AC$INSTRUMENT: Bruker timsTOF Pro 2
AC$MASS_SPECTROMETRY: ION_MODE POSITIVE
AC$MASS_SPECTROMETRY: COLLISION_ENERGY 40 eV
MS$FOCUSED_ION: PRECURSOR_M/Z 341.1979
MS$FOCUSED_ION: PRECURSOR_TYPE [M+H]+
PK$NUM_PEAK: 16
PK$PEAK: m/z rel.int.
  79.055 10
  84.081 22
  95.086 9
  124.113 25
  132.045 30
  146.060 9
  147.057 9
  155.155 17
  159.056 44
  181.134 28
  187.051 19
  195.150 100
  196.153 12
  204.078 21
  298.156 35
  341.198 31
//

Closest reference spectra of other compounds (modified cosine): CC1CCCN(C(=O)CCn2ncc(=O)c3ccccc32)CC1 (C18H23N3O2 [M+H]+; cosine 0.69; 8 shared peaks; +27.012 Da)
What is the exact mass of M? 340.1899
What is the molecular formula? C19H24N4O2
What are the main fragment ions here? 298.156 C17H20N3O2+, 195.150 C11H19N2O+, 159.056 C9H7N2O+
Neutral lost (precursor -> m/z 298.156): C2H5N
Which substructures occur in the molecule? amide, tertiary amine, benzene ring, pyrrolidine
Annotation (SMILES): CN1CCCC1C1CCCN1C(=O)Cn1ncc(=O)c2ccccc21
